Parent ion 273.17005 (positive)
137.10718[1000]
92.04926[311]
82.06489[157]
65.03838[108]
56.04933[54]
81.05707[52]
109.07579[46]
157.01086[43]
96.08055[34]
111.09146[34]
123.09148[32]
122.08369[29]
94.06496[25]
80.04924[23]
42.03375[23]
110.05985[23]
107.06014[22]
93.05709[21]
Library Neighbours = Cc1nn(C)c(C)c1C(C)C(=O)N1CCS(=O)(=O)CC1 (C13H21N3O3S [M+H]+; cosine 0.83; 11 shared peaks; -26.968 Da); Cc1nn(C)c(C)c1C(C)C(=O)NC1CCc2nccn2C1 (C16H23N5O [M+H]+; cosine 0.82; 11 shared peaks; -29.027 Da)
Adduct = [M+H]+
Formula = C15H20N4O
Smiles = Cc1nn(C)c(C)c1C(C)C(=O)NCc1cccnc1
Instrument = Orbitrap ID-X
Collision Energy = 60% (normalized)
